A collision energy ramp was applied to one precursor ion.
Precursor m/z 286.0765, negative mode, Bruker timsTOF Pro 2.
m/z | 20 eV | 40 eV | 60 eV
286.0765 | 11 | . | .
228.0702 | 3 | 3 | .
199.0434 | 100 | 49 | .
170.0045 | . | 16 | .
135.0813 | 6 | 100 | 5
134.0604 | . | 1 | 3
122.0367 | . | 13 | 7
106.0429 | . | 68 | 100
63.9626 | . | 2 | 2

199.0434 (C9H11O3S-) dominates at low energy and 106.0429 (C7H6O-) at high energy.
- What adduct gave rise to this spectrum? [M-H]-
- Proposed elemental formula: C12H17NO5S
- Structure, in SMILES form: CCOc1ccc(S(=O)(=O)N(C)CC(=O)O)c(C)c1
- Which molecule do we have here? 2-(N-methyl-4-ethoxy-2-methylbenzenesulfonamido)acetic acid
